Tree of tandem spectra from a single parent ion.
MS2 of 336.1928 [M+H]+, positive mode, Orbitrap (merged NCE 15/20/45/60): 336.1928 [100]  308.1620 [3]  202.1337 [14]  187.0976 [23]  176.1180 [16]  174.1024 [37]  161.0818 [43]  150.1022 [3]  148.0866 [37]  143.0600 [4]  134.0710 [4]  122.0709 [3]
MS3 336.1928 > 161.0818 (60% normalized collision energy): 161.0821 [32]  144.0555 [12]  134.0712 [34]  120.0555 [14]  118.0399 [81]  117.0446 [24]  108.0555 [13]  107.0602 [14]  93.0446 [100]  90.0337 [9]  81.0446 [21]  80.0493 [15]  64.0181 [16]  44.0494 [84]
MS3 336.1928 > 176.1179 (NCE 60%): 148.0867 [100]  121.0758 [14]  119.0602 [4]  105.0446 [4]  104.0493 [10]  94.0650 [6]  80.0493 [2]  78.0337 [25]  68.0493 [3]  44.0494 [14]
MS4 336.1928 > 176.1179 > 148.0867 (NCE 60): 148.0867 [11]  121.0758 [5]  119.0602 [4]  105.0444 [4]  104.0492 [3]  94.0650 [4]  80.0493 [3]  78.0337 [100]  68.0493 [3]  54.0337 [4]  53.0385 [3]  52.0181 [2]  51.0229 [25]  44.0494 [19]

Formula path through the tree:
C18H22N7+ -(C10H13N3)-> C8H9N4+
C18H22N7+ -(C8H8N4)-> C10H14N3+ -(C2H4)-> C8H10N3+
Formula	C18H21N7
Smiles	N1(c2cc(C3CCC3)ncn2)CCN(c2ncnc3cc[nH]c23)CC1
